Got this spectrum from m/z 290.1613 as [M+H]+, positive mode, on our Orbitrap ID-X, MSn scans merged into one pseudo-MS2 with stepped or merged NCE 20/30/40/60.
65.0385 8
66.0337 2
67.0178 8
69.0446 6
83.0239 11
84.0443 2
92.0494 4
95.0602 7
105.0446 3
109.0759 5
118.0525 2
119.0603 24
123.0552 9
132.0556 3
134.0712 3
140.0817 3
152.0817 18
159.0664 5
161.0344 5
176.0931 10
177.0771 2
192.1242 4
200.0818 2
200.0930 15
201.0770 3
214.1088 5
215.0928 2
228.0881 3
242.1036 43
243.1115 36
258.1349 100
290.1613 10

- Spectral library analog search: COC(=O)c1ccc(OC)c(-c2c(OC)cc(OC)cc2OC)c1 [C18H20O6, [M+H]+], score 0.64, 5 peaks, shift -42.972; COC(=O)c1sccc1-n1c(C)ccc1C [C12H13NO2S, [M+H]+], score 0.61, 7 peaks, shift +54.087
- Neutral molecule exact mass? 289.1539
- Molecular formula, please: C14H19N5O2
- Ion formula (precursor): C14H20N5O2+
- Exercise: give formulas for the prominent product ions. 258.1349 C13H16N5O+; 242.1036 C12H12N5O+; 152.0817 C7H10N3O+; 123.0552 C6H7N2O+; 119.0603 C7H7N2+
- Annotation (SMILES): COc1cc(C)nc(N2CC(OC)(c3ccnn3C)C2)n1
